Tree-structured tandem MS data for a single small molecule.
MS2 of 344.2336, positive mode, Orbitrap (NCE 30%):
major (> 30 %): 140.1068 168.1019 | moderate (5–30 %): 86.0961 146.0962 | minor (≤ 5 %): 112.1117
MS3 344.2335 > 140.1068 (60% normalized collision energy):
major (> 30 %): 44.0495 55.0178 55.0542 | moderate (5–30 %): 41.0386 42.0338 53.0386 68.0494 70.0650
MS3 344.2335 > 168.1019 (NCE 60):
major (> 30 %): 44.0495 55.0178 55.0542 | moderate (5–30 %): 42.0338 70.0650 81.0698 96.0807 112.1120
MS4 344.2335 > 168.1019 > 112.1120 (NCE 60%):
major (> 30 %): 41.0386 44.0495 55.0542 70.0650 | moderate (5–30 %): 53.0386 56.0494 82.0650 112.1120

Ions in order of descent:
C20H30N3O2+ -(C12H16N2O)-> C8H14NO+
C20H30N3O2+ -(C11H16N2)-> C9H14NO2+ -(C2O2)-> C7H14N+
Adduct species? [M+H]+
Which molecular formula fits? C20H29N3O2
Structure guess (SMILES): O=C1CCCCCCN1CC(=O)N1CCCCCC1c1ccncc1
